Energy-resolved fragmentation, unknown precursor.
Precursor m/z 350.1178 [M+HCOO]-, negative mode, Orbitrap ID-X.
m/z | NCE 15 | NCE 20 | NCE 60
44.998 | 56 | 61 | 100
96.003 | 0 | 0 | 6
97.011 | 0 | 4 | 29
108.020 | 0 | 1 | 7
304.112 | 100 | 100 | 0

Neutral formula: C15H19N3O2S. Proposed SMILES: O=C(Cc1cccs1)Nc1cnn(CC2CCOCC2)c1.
